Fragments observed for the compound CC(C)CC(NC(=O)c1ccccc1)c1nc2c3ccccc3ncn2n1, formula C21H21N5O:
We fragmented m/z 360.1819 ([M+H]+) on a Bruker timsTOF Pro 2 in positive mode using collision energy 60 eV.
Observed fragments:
<peakList>
  <ion mz="77.0395" height="100" annotation="C6H5+"/>
  <ion mz="89.0390" height="3" annotation="C7H5+"/>
  <ion mz="102.0344" height="7" annotation="C7H4N+"/>
  <ion mz="105.0344" height="88" annotation="C7H5O+"/>
  <ion mz="115.0425" height="6" annotation="C8H5N+"/>
  <ion mz="117.0451" height="7"/>
  <ion mz="128.0506" height="12" annotation="C9H6N+"/>
  <ion mz="129.0456" height="41"/>
  <ion mz="144.0567" height="16"/>
  <ion mz="155.0609" height="10"/>
  <ion mz="171.0669" height="7" annotation="C9H7N4+"/>
  <ion mz="183.0672" height="19" annotation="C10H7N4+"/>
  <ion mz="184.0751" height="32"/>
  <ion mz="197.0830" height="66" annotation="C11H9N4+"/>
  <ion mz="209.0825" height="6"/>
  <ion mz="211.0976" height="4"/>
  <ion mz="223.0984" height="18" annotation="C13H11N4+"/>
  <ion mz="239.1297" height="7" annotation="C14H15N4+"/>
</peakList>
